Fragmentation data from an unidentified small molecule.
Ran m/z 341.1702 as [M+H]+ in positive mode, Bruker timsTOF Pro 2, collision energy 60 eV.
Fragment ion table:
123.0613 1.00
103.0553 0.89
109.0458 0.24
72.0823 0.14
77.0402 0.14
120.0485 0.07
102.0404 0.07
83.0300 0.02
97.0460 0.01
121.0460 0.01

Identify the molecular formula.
C17H25FN2O2S
Elucidated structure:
CC(C)(CNC(=O)CCc1cccc(F)c1)N1CCS(=O)CC1
